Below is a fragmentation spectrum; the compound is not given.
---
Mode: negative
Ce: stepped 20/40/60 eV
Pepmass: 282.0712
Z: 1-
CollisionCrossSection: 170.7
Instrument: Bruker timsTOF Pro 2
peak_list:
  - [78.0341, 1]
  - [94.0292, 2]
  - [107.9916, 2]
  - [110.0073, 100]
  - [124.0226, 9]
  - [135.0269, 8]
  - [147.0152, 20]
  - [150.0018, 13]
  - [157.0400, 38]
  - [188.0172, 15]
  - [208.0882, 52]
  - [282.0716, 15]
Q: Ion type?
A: [M-H]-
Q: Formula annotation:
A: C15H13N3OS
Q: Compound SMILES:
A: N#CCc1ccc(NC(=O)CSc2ccccn2)cc1
Q: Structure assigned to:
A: N-[4-(cyanomethyl)phenyl]-2-(pyridin-2-ylsulfanyl)acetamide
